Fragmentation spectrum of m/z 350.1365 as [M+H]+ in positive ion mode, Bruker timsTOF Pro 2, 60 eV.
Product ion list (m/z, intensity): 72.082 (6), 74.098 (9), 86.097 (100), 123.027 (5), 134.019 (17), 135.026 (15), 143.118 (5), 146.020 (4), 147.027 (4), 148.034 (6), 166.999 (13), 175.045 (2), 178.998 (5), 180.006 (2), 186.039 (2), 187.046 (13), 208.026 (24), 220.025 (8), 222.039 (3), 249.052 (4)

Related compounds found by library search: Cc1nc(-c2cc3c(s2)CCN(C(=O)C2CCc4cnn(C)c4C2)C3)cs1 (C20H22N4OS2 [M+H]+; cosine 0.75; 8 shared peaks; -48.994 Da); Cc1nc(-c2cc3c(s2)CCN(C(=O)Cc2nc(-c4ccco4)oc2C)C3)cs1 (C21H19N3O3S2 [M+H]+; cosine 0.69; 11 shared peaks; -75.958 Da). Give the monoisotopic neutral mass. 349.1283. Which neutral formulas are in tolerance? C17H23N3OS2 (+2.8 ppm), C22H17F2NO (+4.0 ppm), C12H15F4N7O (+5.2 ppm); 72 CHNOPSFCl formulas within 10 ppm. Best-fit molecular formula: C17H23N3OS2. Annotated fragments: 208.026 C10H10NS2+, 135.026 C8H7S+, 134.019 C8H6S+, 86.097 C5H12N+, 74.098 C4H12N+. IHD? 8. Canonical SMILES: n1c(-c2cc3c(s2)CCN(CC(=O)N(CC)CC)C3)csc1C.
